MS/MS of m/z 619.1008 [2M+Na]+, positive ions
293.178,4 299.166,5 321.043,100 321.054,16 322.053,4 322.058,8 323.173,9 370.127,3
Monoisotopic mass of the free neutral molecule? 298.0565. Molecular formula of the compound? C13H9F3N2O3. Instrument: Bruker timsTOF Pro 2. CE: 20 eV. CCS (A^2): 237.4.
